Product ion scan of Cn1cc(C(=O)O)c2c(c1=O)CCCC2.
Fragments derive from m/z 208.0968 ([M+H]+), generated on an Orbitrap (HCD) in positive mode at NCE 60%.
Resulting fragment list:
# medium (5–30 %)
42.0338 / 79.0541 / 91.0541 / 103.0541 / 105.0698 / 108.0807 [C7H10N+] / 117.0573 [C8H7N+] / 132.0807 [C9H10N+] / 134.0964 [C9H12N+] / 152.0705 [C8H10NO2+] / 180.0656 [C9H10NO3+] / 188.0707 / 206.0812
# strong (> 30 %)
160.0757 [C10H10NO+] / 162.0913 [C10H12NO+] / 208.0969 [C11H14NO3+]
